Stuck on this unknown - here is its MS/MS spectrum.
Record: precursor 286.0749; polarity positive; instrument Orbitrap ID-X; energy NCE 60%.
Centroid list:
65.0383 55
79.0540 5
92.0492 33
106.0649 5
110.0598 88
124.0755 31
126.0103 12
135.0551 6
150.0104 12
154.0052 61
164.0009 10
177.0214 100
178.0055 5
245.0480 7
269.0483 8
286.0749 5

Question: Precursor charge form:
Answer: [M+H]+
Question: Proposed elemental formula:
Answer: C15H12ClN3O
Question: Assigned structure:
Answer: c1(C)nc2cc(Cl)ccc2c(=O)n1-c1ccc(C)cn1
